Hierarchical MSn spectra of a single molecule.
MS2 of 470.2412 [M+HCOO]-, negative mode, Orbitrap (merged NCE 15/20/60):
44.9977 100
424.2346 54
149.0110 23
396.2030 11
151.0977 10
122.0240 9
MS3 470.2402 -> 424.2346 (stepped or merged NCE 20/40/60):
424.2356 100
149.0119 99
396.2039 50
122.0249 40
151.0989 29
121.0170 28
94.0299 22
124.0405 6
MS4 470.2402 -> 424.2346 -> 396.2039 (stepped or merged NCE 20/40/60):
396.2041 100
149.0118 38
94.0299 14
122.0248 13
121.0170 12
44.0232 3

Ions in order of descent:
C24H32N5O5- -(CH2O2)-> C23H30N5O3- -(C2H4)-> C21H26N5O3-
{"formula": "C23H31N5O3", "smiles": "N(CCC)c1cc(N2CCC(CCC(=O)Nc3ccc4c(c3)OCCO4)CC2)ncn1"}
